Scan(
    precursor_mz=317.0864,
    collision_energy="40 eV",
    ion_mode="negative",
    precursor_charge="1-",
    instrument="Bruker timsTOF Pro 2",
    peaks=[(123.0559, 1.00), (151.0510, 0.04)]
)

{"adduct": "[M-H]-", "formula": "C15H12F2N4O2", "groups": "benzene ring; pyrimidine; aryl fluoride", "smiles": "Cc1ncn(Cc2nc(-c3ccc(F)c(F)c3)no2)c(=O)c1C"}
